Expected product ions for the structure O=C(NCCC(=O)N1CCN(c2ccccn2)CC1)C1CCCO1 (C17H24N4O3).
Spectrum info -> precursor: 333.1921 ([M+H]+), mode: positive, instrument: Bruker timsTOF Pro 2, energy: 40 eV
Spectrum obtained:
71.0492:59[C4H7O+]  96.0557:11  100.0764:22[C5H10NO+]  109.0768:61[C6H9N2+]  121.0768:100[C7H9N2+]
128.0717:33[C6H10NO2+]  147.0918:15[C9H11N2+]  164.1191:81[C9H14N3+]  170.0819:20[C8H12NO3+]  178.0981:22[C9H12N3O+]
195.1243:17  218.1296:35[C12H16N3O+]
Collision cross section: 173.4
